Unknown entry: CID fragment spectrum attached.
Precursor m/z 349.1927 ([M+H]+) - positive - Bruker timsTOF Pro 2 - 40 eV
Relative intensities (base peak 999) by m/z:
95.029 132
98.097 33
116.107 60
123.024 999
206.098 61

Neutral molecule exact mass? 348.1849
Determine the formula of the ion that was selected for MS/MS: C19H26FN2O3+
Peak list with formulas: 206.098 C12H13FNO+; 123.024 C7H4FO+; 116.107 C6H14NO+; 98.097 C6H12N+; 95.029 C6H4F+
Which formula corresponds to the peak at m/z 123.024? C7H4FO+
Assign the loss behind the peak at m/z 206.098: C7H13NO2
Molecular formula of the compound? C19H25FN2O3
What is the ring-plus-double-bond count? 8
What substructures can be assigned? amide; benzene ring; piperidine; morpholine; aryl fluoride
Inferred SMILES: CC1CN(C(=O)C2CCN(C(=O)c3ccc(F)cc3)CC2)CC(C)O1
